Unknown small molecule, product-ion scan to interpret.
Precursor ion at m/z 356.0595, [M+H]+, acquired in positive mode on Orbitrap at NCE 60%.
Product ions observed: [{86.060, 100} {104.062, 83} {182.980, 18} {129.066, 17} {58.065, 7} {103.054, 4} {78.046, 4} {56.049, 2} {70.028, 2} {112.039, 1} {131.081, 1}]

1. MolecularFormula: C14H18BrN3O3
2. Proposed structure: CC(NC(=O)N1CCOC(C(N)=O)C1)c1ccc(Br)cc1
